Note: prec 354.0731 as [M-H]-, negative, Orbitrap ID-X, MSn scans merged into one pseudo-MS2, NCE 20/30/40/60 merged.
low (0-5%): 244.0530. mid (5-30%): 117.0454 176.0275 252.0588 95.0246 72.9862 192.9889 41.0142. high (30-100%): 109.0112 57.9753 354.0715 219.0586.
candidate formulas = C13H17F3NO5P (+2.1 ppm), C18H11F6N (+2.3 ppm), C18H17N3OS2 (-2.6 ppm), C10H19ClFN7S2 (-3.4 ppm), C10H10FN9O5 (+4.2 ppm); 56 CHNOPSFCl formulas within 5 ppm
formula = C18H17N3OS2
fragments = 176.0275 C8H6N3S-, 109.0112 C6H5S-
smiles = CCC(Sc1ccccc1)C(=O)Nc1nnc(-c2ccccc2)s1
